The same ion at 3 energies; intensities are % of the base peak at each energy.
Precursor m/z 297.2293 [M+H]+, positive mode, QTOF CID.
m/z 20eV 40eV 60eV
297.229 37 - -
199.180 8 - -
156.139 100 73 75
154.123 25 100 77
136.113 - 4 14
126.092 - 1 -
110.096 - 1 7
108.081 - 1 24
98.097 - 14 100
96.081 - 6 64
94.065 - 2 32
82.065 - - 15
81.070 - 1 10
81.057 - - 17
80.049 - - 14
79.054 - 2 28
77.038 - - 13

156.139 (C9H18NO+) is most intense at low collision energy but is overtaken by 98.097 (C6H12N+) at high collision energy.
{"formula": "C15H28N4O2", "smiles": "CCc1nnc(CN(C)CC2CCN(CC(C)O)CC2)o1"}
